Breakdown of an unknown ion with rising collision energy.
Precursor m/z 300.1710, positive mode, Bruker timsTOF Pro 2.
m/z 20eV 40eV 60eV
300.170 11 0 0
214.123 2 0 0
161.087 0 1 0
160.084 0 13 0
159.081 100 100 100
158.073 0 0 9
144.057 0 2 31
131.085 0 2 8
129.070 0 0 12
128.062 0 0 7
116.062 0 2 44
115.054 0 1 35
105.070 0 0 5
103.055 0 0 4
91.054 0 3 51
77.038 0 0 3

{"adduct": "[M+H]+", "formula": "C17H21N3O2", "smiles": "Cc1cc2cc(CN3CC(N4CCNC4=O)C3)oc2cc1C"}
